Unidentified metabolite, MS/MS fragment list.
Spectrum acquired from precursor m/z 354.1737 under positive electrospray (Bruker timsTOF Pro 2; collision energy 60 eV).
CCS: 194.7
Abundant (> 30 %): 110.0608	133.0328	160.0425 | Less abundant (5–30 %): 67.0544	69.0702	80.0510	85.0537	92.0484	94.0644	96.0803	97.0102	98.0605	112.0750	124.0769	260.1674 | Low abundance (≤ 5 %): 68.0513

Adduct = [M+H]+
Formula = C18H27NO4S
Smiles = CC(C)(C)c1ccc(OCCNC(=O)CC2CCS(=O)(=O)C2)cc1
